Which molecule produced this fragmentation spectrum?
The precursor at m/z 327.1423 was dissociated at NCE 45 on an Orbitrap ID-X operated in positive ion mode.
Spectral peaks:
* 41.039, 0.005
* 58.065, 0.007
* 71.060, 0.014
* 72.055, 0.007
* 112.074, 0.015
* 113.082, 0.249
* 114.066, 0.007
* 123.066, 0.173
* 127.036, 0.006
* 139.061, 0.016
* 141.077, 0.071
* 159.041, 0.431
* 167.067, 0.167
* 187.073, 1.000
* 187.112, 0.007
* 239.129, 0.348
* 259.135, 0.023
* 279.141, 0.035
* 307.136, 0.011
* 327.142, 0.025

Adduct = [M+H]+
Precursor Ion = C15H18F3N4O+
Formula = C15H17F3N4O
Rdbe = 8
Smiles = Cc1nc(NC(=O)C(C)(C)c2cccc(C(F)(F)F)c2)nn1C
